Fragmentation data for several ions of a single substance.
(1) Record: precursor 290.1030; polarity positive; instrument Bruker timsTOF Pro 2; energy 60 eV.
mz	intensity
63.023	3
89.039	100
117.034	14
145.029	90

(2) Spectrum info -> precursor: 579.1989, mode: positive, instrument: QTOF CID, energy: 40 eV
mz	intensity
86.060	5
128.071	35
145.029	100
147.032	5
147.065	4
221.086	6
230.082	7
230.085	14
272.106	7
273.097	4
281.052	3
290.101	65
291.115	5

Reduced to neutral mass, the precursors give 289.0957 from 290.1030 as [M+H]+, 289.0958 from 579.1989 as [2M+H]+.
Based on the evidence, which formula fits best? C15H15NO5. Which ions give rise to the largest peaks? from the [2M+H]+ precursor, 290.101 C15H16NO5+; 230.082 C13H12NO3+; 145.029 C9H5O2+; 128.071 C6H10NO2+; 86.060 C4H8NO+. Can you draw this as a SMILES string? C1(CC(=O)O)CN(C(=O)c2coc3ccccc23)CCO1.
